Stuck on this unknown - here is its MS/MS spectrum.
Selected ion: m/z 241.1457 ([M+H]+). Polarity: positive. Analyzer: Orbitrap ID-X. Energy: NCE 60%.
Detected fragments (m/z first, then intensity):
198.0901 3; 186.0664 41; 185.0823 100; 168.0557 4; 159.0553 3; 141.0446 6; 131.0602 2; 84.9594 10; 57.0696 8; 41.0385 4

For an [M+H]+ ion, the uncharged species has mass 241.1457 - 1.0073 = 240.1384 Da.
Mass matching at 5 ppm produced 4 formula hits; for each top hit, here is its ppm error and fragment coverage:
C11H17FN4O -0.9 ppm, 7%
C13H21ClN2 -3.8 ppm, 7%
C14H16N4 +3.9 ppm, 70%
C10H21FO5 +4.7 ppm, 61%
Evidence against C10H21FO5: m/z 168.0557 is matched only by C10H6N3+ from C14H16N4.
Selected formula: C14H16N4 (error +3.9 ppm, RDBE 9).
Observed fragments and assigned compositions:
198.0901 C11H10N4+, loss of C3H7
185.0823 C10H9N4+, loss of butene (C4H8)
168.0557 C10H6N3+, loss of C4H11N
57.0696 C4H9+, loss of C10H8N4; butyl cation
41.0385 C3H5+, loss of C11H12N4
Likely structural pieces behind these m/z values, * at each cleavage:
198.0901 *Cn1cnc2c(N)nc3ccccc3c21
185.0823 *n1cnc2c(N)nc3ccccc3c21
168.0557 *c1nc2ccccc2c2c1ncn2*
57.0696 *CC(C)C
The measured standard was Imiquimod (C14H16N4), SMILES c1nc2c(N)nc3ccccc3c2n1CC(C)C.
Structural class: Organoheterocyclic compounds > Quinolines and derivatives > Imidazoquinolines
